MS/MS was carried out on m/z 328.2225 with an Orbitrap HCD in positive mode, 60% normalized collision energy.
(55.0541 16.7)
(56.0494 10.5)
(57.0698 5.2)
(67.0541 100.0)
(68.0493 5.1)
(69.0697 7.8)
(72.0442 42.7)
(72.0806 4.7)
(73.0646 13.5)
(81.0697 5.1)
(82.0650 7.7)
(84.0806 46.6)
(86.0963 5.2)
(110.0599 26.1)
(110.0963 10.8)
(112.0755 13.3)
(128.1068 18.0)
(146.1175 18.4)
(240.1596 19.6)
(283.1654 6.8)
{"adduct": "[M+H]+", "neutral_mass": "327.2158", "formula": "C16H29N3O4", "fragments": "240.1596 C13H22NO3+; 146.1175 C7H16NO2+; 128.1068 C7H14NO+; 110.0599 C6H8NO+; 84.0806 C5H10N+; 72.0442 C3H6NO+; 67.0541 C5H7+; 55.0541 C4H7+", "diagnostic_ions": "84.0806 = tetrahydropyridinium (piperidine type)", "smiles": "O=C(C1CCN(C(=O)N(C)C)CC1)N1CC(CO)OC(C)(C)C1"}
